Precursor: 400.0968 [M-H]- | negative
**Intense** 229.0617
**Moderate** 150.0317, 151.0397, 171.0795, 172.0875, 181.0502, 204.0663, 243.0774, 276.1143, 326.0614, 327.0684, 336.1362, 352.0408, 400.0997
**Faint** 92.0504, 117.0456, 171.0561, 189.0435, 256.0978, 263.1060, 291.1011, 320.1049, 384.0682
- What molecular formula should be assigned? C19H19N3O5S
- The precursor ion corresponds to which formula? C19H18N3O5S-
- To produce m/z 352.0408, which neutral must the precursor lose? C2H8O
- Calc. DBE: 12
- Predicted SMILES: c1cccc(-n2nc(C)cc2NS(=O)(=O)c2ccc(C(=O)OC)c(OC)c2)c1
- MS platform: Orbitrap ID-X
- CE: 45% (normalized)
